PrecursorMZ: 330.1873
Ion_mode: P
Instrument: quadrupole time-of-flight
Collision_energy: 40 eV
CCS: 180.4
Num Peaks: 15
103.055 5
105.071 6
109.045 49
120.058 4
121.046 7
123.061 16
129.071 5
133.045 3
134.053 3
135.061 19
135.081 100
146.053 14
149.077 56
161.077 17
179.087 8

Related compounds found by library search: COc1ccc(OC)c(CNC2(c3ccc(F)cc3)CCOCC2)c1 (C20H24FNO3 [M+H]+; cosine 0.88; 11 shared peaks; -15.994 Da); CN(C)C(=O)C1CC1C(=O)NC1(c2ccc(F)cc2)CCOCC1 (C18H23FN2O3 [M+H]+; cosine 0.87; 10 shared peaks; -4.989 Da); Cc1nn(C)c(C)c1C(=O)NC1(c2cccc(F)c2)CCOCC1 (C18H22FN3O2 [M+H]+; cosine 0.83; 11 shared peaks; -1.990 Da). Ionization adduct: [M+H]+. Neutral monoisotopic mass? 329.1791. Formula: C20H24FNO2. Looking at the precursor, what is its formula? C20H25FNO2+. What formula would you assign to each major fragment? 179.087 C11H12FO+, 161.077 C11H10F+, 149.077 C10H10F+, 146.053 C10H7F+, 135.061 C9H8F+, 123.061 C8H8F+, 121.046 C8H6F+, 109.045 C7H6F+. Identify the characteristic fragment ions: 109.045 = fluorobenzyl. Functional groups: methoxy; secondary amine; benzene ring; aryl fluoride. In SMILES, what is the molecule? COc1cc(CNC2(c3cccc(F)c3)CCOCC2)ccc1C.
